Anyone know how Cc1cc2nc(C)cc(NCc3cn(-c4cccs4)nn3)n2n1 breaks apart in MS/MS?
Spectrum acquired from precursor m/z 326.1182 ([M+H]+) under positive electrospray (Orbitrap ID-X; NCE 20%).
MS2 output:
122.071 | 0.06;
136.021 | 0.96;
163.098 | 1.00 C8H11N4+;
175.098 | 0.14 C9H11N4+;
189.113 | 0.09;
199.098 | 0.04;
200.106 | 0.05;
201.048 | 0.03;
265.133 | 0.02;
298.112 | 0.44;
326.118 | 0.80 C15H16N7S+
